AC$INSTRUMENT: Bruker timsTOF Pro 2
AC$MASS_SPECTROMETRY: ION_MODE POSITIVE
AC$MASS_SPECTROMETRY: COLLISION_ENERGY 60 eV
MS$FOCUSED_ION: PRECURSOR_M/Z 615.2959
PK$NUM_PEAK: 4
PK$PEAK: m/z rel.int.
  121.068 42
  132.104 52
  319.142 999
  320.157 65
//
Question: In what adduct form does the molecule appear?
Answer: [2M+Na]+
Question: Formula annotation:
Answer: C18H20N2O2
Question: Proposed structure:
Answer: COc1ccccc1CNC(=O)CN1CCc2ccccc21
